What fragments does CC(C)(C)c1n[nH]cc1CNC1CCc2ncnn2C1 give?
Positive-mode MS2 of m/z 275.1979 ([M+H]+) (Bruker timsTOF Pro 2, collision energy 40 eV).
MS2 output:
139.098 [17] (C6H11N4+) / 137.108 [100] (C8H13N2+) / 122.084 [66] (C7H10N2+) / 122.072 [24] (C6H8N3+) / 109.077 [3] (C6H9N2+) / 96.056 [8] (C4H6N3+) / 95.061 [20] (C5H7N2+) / 83.060 [4] (C4H7N2+)
Ion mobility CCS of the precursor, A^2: 167.0
